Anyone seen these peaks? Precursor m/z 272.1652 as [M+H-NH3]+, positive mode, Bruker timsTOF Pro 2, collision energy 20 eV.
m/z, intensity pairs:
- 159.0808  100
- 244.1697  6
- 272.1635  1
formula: C17H24N2O2
smiles: NC(=O)C(NC(=O)c1ccc(C)c2c1CCC2)C(C)(C)C
